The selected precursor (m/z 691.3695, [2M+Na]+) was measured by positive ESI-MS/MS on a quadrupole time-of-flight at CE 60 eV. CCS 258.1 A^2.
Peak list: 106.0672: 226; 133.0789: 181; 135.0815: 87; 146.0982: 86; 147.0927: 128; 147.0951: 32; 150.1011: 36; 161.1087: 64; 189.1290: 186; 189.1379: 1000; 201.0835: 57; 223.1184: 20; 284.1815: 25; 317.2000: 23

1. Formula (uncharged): C19H22N6
2. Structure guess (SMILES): N1(C)CC(C)CN(Cc2nnnn2-c2ccccc2)c2ccccc21
